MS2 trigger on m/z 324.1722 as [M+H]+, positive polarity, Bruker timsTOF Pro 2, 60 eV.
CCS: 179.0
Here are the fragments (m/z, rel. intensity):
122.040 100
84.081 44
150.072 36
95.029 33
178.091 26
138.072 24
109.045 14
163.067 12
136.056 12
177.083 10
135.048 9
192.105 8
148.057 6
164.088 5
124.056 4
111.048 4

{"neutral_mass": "323.1645", "precursor_ion": "C16H23FN3O3+", "fragments": "150.072 C9H9FN+, 122.040 C7H5FN+, 84.081 C5H10N+", "diagnostic_ions": "109.045 = fluorobenzyl", "formula": "C16H22FN3O3", "rdbe": "7", "groups": "carboxylic acid, amide, tertiary amine, aniline nitrogen, benzene ring, piperazine, aryl fluoride", "smiles": "Fc1ccc(N2CCN(C(C)C(=O)NC(C)C(=O)O)CC2)cc1"}
